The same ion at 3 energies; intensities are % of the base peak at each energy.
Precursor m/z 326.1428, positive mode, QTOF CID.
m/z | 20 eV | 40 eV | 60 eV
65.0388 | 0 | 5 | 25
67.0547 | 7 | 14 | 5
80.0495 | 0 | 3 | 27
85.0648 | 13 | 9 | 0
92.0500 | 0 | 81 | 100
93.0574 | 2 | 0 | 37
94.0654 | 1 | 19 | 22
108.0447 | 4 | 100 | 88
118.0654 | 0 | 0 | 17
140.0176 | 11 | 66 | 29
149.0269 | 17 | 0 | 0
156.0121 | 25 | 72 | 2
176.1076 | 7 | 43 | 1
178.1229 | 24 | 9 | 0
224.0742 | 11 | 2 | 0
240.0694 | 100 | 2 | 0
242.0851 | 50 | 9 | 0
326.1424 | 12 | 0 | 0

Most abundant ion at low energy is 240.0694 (C11H14NO3S+); at high energy it is 92.0500 (C6H6N+).
Adduct: [M+H]+
Fragments: 242.0851 C11H16NO3S+, 240.0694 C11H14NO3S+, 224.0742 C11H14NO2S+, 178.1229 C11H16NO+, 176.1076 C11H14NO+, 156.0121 C6H6NO2S+, 149.0269 C5H9O3S+, 140.0176 C6H6NOS+
Formula: C16H23NO4S
Smiles: CCC(C)C(=O)Nc1ccc(S(=O)(=O)CC2CCCO2)cc1
